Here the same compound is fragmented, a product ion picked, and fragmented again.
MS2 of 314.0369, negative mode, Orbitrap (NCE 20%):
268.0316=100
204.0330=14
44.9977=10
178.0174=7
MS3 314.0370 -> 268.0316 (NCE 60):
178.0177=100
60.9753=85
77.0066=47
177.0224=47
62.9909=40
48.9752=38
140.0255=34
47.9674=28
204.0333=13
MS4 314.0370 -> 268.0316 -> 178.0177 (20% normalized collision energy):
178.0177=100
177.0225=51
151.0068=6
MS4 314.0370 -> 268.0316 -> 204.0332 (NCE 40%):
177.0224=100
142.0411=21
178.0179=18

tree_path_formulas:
C12H13ClN3O3S- -(CH2O2)-> C11H11ClN3OS- -(C3H6OS)-> C8H5ClN3-
C12H13ClN3O3S- -(CH2O2)-> C11H11ClN3OS- -(CH4OS)-> C10H7ClN3-
1. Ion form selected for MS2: [M+HCOO]-
2. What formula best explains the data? C11H12ClN3OS
3. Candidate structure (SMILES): C[S+]([O-])CCNc1ccc2cc(Cl)cnc2n1
